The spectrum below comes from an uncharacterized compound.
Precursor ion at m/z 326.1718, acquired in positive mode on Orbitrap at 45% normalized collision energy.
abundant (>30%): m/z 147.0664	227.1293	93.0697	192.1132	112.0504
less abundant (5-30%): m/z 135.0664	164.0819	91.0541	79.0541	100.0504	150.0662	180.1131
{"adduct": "[M+H]+", "formula": "C16H19N7O", "smiles": "Cn1c(C2C(C3CC3)CCN2c2ncnn3cccc23)n[nH]c1=O"}
